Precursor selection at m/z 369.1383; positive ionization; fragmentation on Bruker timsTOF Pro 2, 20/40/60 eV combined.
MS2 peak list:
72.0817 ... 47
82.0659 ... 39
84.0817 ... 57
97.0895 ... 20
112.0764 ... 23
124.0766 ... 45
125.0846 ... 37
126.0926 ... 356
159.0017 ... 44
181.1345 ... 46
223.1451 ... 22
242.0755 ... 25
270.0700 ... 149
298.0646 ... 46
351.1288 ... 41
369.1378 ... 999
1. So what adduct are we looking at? [M+H]+
2. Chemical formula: C18H22ClFN2O3
3. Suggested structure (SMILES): C1CN(C(=O)COc2c(F)cccc2Cl)CCC1C(=O)N1CCCC1
